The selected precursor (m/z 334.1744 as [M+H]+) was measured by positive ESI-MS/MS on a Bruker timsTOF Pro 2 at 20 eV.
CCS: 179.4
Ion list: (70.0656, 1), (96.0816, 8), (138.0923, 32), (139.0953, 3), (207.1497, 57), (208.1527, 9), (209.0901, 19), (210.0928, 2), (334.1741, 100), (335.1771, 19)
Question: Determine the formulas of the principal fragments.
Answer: 209.0901 C8H12F3N2O+, 207.1497 C12H19N2O+, 96.0816 C6H10N+
Question: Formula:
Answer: C15H22F3N3O2
Question: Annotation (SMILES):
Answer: C(=O)(NCC(F)(F)F)C1CCCN1Cc1ncc(C(C)(C)C)o1
